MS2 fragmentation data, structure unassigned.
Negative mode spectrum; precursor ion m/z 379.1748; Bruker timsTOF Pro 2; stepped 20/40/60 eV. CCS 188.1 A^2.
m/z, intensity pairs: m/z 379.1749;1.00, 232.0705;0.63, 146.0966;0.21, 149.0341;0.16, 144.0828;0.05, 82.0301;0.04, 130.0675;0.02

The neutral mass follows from [M-H]- as 379.1748 + 1.0073 = 380.1821 Da.
Of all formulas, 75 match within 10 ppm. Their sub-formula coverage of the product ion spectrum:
C17H20N10O -0.2 ppm, 100%
C19H23F3N4O -0.8 ppm, 100%
C17H28N6S2 +1.0 ppm, 100%
C14H21FN10O2 -3.2 ppm, 100%
C16H24N6O5 +3.3 ppm, 100%
No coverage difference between C19H23F3N4O and C17H20N10O was observed; formula = C19H23F3N4O (-0.8 ppm, RDBE 9).
With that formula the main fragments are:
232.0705 C9H9F3N3O-, loss of C10H13N
149.0341 C5H4F3N2-, loss of C14H18N2O
146.0966 C10H12N-, loss of C9H10F3N3O
82.0301 C4H4NO-, loss of C15H18F3N3
Structure: CC1CCc2ccccc2N1CCC(=O)NCc1cn(C)nc1C(F)(F)F (C19H23F3N4O).
